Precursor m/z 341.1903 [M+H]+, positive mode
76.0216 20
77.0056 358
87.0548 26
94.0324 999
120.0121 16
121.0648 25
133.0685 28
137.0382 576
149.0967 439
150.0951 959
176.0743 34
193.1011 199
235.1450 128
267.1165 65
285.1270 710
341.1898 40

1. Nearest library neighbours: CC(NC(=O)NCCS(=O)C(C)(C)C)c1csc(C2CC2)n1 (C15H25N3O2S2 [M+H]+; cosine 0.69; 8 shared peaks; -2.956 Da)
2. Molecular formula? C17H28N2O3S
3. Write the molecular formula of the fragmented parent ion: C17H29N2O3S+
4. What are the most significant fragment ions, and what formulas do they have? 285.1270 C13H21N2O3S+, 267.1165 C13H19N2O2S+, 235.1450 C13H19N2O2+, 150.0951 C6H16NOS+, 149.0967 C10H13O+, 137.0382 C3H9N2O2S+, 94.0324 C2H8NOS+, 77.0056 C2H5OS+
5. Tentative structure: CCOc1cccc(C(C)NC(=O)NCCS(=O)C(C)(C)C)c1
6. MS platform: Bruker timsTOF Pro 2
7. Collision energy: 20 eV
8. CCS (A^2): 184.0
